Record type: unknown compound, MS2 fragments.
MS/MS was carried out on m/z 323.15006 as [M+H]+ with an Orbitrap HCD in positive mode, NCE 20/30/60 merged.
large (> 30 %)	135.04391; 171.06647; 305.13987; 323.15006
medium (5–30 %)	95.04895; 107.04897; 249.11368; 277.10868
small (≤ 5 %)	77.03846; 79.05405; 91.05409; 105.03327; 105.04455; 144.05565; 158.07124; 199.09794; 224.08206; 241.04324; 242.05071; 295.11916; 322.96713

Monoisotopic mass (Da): 322.1430. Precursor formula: C18H19N4O2+. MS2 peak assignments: 305.13987 C18H17N4O+; 277.10868 C16H13N4O+; 171.06647 C9H7N4+; 135.04391 C8H7O2+; 107.04897 C7H7O+. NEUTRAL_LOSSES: H2O (water) to 305.13987. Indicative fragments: 135.04391 = methylenedioxybenzyl or methoxybenzoyl. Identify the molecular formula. C18H18N4O2. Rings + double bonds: 12. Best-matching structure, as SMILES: c1cc(NC(=O)c2ccccc2OC)c2nc(C3CCC3)nn2c1. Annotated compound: N-{2-CYCLOBUTYL-[1,2,4]TRIAZOLO[1,5-A]PYRIDIN-8-YL}-2-METHOXYBENZAMIDE.
